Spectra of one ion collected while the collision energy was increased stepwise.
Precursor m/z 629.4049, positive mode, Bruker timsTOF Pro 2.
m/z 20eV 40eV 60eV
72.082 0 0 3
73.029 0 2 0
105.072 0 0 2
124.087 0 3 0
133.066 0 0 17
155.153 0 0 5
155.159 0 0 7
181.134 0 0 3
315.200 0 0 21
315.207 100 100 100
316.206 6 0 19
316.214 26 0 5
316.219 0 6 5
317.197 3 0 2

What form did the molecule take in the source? [2M+H]+. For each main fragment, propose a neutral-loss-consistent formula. 315.207 C19H27N2O2+, 133.066 C9H9O+. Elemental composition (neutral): C19H26N2O2. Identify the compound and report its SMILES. CN1CCC2(CC1)CCN(C(=O)C1CC1c1cccc(O)c1)C2.
